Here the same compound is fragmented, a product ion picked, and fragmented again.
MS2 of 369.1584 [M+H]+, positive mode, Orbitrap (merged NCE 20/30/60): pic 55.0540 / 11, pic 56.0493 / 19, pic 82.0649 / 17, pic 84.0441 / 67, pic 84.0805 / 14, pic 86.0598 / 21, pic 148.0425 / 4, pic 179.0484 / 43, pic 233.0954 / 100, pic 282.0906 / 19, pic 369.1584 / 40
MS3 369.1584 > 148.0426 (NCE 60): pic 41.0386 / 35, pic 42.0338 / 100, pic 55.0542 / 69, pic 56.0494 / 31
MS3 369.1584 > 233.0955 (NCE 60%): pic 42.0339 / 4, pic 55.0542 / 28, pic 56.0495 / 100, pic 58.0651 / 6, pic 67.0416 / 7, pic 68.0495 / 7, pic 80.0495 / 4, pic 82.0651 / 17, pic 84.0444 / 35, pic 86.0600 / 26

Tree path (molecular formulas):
C16H25N4O4S+ -(C11H15N3O2)-> C5H10NO2S+
C16H25N4O4S+ -(C7H8N2O)-> C9H17N2O3S+
Formula	C16H24N4O4S
Smiles	O=S(=O)(N1CCOCC1)N1CCC(COc2ccc(C3CC3)nn2)C1
